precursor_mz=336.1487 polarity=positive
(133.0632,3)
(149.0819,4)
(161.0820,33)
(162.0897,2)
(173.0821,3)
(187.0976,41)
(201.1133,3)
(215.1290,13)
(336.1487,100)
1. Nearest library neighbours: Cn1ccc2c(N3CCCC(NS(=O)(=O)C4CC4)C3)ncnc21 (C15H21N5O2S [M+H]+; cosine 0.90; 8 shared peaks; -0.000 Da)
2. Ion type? [M+H]+
3. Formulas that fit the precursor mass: C15H21N5O2S (-0.5 ppm), C10H22ClN9S (+2.0 ppm), C23H17N3 (-2.5 ppm), C17H22ClN3O2 (+4.1 ppm); 23 CHNOPSFCl formulas within 5 ppm
4. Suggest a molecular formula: C15H21N5O2S
5. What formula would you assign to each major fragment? 215.1290 C12H15N4+; 187.0976 C10H11N4+; 161.0820 C8H9N4+
6. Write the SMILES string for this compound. Cn1c(N2CCCC(NS(=O)(=O)C3CC3)C2)nc2cccnc21
7. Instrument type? Orbitrap ID-X
8. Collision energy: NCE 20/60 merged
